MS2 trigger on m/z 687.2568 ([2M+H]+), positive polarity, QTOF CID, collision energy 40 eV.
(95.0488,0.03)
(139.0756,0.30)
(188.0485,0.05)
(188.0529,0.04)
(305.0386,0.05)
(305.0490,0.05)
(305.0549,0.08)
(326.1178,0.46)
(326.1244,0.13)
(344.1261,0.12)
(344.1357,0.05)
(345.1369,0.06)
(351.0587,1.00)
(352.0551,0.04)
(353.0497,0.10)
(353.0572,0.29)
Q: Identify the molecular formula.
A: C16H19F2NO5
Q: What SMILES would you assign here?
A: COc1ccc(F)c(C(=O)NCC(C(=O)O)C2CCOCC2)c1F
Q: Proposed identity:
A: 3-[(2,6-difluoro-3-methoxyphenyl)formamido]-2-(oxan-4-yl)propanoic acid
